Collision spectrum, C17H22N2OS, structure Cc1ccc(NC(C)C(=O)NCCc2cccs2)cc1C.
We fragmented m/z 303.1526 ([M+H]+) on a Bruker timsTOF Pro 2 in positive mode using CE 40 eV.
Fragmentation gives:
M/Z: 93.0449 105.0700 106.0702 118.0656 121.0891 132.0814 133.0892 148.1130 193.0591
norm. int.: 3 3 3 3 4 3 11 100 5
Ion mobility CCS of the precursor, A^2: 176.7
